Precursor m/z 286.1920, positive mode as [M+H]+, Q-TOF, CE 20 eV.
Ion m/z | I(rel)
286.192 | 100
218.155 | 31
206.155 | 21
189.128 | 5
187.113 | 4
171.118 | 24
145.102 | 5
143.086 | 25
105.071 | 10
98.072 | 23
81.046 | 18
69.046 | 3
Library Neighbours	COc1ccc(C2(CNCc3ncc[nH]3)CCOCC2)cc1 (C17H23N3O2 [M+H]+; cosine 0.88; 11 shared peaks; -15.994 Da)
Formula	C17H23N3O
Fragments	218.155 C14H20NO+; 206.155 C13H20NO+; 171.118 C13H15+; 145.102 C11H13+; 143.086 C11H11+; 105.071 C8H9+; 98.072 C4H8N3+; 81.046 C4H5N2+
Smiles	Cc1ccccc1C1(CNCc2ncc[nH]2)CCOCC1
